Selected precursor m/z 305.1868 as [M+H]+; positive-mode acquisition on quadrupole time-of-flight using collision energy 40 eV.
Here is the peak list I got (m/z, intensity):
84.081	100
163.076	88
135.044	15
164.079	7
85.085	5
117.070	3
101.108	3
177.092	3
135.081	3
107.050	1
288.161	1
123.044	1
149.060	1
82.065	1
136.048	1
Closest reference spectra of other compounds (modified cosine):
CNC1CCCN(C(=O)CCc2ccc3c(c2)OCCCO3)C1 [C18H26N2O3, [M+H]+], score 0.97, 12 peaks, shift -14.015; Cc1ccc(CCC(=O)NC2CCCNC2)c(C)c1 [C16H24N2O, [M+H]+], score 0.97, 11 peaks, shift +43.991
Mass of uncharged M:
304.1787
State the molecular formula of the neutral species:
C17H24N2O3
In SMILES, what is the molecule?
NC1CCCN(C(=O)CCc2ccc3c(c2)OCCCO3)C1
